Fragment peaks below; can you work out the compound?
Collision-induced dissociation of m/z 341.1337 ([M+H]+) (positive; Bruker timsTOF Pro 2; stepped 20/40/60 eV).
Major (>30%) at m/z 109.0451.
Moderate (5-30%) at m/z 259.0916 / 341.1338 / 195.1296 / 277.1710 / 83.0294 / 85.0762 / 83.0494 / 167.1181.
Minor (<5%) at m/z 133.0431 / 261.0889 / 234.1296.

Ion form [M+H]+; neutral M computed as 341.1337 - 1.0073 = 340.1264.
Elemental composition C16H21FN2O3S (+2.2 ppm, RDBE 7), picked from 70 formulas within 10 ppm.
Interpretation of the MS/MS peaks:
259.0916 C11H16FN2O2S+, loss of C5H6O
167.1181 C9H15N2O+, loss of C7H7FO2S
109.0451 C7H6F+, loss of C9H16N2O3S; fluorobenzyl
85.0762 C4H9N2+, loss of C12H13FO3S
83.0494 C5H7O+, loss of C11H15FN2O2S
Candidate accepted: O=C(C1CCC1)N1CCN(S(=O)(=O)Cc2cccc(F)c2)CC1, C16H21FN2O3S.
